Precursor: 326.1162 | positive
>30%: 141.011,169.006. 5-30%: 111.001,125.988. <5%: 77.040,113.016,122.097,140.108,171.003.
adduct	[M+H]+
neutral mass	325.1081
candidate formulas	C15H12FN7O (+0.6 ppm), C14H19N3O4S (-2.2 ppm), C16H20ClNO4 (+2.6 ppm), C12H18F3N3O2S (+5.4 ppm); 54 CHNOPSFCl formulas within 10 ppm
formula	C16H20ClNO4
fragments	169.006 C8H6ClO2+; 141.011 C7H6ClO+; 125.988 C6H3ClO+; 111.001 C6H4Cl+; 77.040 C6H5+
groups	carboxylic acid; amide; methoxy; benzene ring; piperidine; aryl chloride
smiles	COc1cc(C(=O)N2CCCCC2CCC(=O)O)ccc1Cl
name	3-[1-(4-chloro-3-methoxybenzoyl)piperidin-2-yl]propanoic acid
instrument	Bruker timsTOF Pro 2
collision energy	40 eV
ccs	175.3
